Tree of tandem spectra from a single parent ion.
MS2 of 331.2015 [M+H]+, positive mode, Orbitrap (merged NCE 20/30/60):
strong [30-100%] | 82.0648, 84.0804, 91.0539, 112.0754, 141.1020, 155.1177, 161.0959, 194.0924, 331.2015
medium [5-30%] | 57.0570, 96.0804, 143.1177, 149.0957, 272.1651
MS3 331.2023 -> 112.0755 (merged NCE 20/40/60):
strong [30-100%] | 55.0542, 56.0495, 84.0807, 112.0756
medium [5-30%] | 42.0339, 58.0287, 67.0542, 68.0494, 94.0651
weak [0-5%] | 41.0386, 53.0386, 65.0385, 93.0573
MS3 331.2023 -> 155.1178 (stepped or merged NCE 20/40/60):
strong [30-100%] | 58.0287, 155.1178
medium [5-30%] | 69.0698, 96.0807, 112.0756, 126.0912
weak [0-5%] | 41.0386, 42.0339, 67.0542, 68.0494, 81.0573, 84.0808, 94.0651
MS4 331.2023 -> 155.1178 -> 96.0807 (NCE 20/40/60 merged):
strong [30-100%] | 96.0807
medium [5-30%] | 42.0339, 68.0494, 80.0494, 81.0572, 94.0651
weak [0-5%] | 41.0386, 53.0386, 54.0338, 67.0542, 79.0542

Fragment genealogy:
C19H27N2O3+ -(C13H17NO2)-> C6H10NO+
C19H27N2O3+ -(C11H12O2)-> C8H15N2O+ -(C2H5NO)-> C6H10N+
So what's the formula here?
C19H26N2O3
Output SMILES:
CNC(=O)C1CCN(C(=O)COc2ccc3c(c2)CCCC3)CC1
